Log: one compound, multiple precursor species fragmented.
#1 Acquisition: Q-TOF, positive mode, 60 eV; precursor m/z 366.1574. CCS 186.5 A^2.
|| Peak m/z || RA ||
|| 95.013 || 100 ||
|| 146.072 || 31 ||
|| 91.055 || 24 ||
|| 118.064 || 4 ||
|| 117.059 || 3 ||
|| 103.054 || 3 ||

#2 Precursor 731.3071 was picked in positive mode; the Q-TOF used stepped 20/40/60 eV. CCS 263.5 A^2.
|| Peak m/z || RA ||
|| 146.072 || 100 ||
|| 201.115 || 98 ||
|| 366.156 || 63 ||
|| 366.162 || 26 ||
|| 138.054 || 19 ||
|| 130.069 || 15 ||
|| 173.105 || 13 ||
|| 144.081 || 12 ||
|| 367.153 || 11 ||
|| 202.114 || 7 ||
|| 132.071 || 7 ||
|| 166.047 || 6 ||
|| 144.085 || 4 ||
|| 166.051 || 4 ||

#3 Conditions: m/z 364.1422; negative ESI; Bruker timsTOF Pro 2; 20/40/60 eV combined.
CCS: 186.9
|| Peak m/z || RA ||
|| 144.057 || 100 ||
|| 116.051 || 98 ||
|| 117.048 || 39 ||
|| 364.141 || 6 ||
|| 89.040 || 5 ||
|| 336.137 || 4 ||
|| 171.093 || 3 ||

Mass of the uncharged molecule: 365.1501 from 366.1574 as [M+H]+; 365.1499 from 731.3071 as [2M+H]+; 365.1495 from 364.1422 as [M-H]-.
1. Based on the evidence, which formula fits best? C19H19N5O3
2. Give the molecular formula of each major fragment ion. from the [M-H]- precursor, 144.057 C8H6N3-; 117.048 C7H5N2-
3. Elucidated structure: C1C(n2cc(-c3ccccc3)nn2)CN1C(=O)C(C)NC(=O)c1ccoc1
